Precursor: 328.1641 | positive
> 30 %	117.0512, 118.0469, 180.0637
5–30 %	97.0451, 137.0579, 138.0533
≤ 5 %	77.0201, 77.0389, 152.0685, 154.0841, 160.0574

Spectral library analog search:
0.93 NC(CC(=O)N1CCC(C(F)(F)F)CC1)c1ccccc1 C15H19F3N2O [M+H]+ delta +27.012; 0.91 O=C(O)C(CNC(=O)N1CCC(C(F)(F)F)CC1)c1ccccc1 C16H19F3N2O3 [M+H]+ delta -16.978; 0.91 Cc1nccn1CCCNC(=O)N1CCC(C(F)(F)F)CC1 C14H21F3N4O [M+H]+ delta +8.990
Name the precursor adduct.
[M+H]+
Neutral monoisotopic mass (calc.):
327.1558
Formula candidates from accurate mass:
C11H18FN9O2 (+0.2 ppm), C15H25ClF3NO (-2.6 ppm), C16H20F3N3O (+3.0 ppm), C15H31Cl2NS (+4.3 ppm), C13H29NO4S2 (+9.2 ppm); 36 CHNOPSFCl formulas within 10 ppm
Formula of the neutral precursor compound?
C16H20F3N3O
Present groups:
primary amine; urea; benzene ring; piperidine; trifluoromethyl
What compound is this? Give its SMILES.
NC1c2ccccc2CC1NC(=O)N1CCC(C(F)(F)F)CC1
What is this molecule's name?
N-[(1R,2R)-1-amino-2,3-dihydro-1H-inden-2-yl]-4-(trifluoromethyl)piperidine-1-carboxamide
Instrument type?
Bruker timsTOF Pro 2
Energy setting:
40 eV
CCS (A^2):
178.6
